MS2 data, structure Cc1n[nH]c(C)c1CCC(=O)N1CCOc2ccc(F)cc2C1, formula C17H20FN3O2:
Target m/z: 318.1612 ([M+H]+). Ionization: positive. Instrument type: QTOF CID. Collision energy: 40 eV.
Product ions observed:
strong (>30%): 109.0767
medium (5-30%): 151.0875
weak (<5%): 97.0766 [C5H9N2+] 168.0827 [C9H11FNO+]
